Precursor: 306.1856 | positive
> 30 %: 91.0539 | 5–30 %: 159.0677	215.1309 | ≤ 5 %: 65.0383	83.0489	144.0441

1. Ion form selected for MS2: [M+H]+
2. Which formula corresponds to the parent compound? C21H23NO
3. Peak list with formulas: 215.1309 C14H17NO+; 159.0677 C10H9NO+; 91.0539 C7H7+
4. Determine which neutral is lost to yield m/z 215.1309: C7H7
5. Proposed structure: CC1(C)CC(=O)C=C(N(Cc2ccccc2)c2ccccc2)C1
6. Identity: 3-(benzylanilino)-5,5-dimethyl-2-cyclohexen-1-one
7. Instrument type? Orbitrap ID-X
8. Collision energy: 60% (normalized)
